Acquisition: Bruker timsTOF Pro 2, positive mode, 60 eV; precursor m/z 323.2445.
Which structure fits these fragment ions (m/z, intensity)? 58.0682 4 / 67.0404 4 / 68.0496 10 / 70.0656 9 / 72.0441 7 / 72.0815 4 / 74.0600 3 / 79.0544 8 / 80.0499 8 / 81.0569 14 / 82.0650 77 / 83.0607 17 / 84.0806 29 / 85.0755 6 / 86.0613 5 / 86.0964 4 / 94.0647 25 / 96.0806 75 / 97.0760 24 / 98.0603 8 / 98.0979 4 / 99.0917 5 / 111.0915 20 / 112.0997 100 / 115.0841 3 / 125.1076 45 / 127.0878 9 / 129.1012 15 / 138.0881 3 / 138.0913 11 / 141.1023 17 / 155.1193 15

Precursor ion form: [M+H]+. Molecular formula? C17H30N4O2. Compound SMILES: CN(C)C(=O)CN1CCCN(Cc2ncc(C(C)(C)C)o2)CC1.
